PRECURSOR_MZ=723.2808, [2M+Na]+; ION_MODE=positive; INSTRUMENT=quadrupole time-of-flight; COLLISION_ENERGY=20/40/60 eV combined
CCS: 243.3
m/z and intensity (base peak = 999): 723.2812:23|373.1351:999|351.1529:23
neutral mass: 350.1453
formula: C15H21F3N2O4
smiles: O=C(O)CCC1CCCCN1C(=O)C1CC(=O)N(CC(F)(F)F)C1
